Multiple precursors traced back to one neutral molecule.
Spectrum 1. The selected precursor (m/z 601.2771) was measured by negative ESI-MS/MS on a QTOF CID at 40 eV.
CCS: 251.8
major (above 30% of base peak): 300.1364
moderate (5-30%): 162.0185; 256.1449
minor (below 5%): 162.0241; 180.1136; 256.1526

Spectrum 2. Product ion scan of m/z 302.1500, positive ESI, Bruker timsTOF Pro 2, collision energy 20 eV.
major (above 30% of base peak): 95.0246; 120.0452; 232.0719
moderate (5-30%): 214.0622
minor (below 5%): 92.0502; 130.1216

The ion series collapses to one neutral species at 301.1422 from 601.2771 as [2M-H]-, 301.1427 from 302.1500 as [M+H]+.
- Formula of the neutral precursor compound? C16H19N3O3
- MS2 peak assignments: from the [2M-H]- precursor, 300.1364 C16H18N3O3-; 256.1449 C15H18N3O-; 162.0185 C8H4NO3-
- Which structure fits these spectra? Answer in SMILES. CCC(CC)n1nccc1C(=O)Nc1cccc(C(=O)O)c1
